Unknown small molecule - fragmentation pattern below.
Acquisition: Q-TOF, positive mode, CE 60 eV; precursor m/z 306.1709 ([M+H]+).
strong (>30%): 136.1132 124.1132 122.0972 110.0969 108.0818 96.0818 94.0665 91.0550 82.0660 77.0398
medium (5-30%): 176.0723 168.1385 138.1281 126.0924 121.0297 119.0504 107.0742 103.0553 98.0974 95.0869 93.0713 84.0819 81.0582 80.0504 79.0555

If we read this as [M+H]+, the neutral should be 306.1709 - 1.0073 = 305.1636 Da.
Exam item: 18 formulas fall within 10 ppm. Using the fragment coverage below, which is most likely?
C10H23N7O2S +0.8 ppm, 96%
C17H23NO4 +3.0 ppm, 100%
C15H20FN5O -5.1 ppm, 98%
Parsimony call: C17H23NO4 (+3.0 ppm, RDBE 7) beats C15H20FN5O, which covers the fragments equally but needs more heteroatom kinds.
Here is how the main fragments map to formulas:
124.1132 C8H14N+, loss of C9H10O4
122.0972 C8H12N+, loss of C9H12O4
110.0969 C7H12N+, loss of C10H12O4
108.0818 C7H10N+, loss of C10H14O4
96.0818 C6H10N+, loss of C11H14O4
94.0665 C6H8N+, loss of C11H16O4
91.0550 C7H7+, loss of C10H17NO4
82.0660 C5H8N+, loss of C12H16O4
77.0398 C6H5+, loss of C11H19NO4; phenyl
Structural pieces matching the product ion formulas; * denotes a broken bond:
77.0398 *c1cccc(*)c1
Annotation: CC1(C)CN(CCOc2cccc(C(=O)O)c2)C2COCC21, C17H23NO4
